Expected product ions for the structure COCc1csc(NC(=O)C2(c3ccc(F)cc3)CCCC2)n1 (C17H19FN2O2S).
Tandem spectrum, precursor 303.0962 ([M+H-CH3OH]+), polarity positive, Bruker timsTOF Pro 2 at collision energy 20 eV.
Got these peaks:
Strong (>30%): 163.092
Medium (5-30%): 109.045,303.096
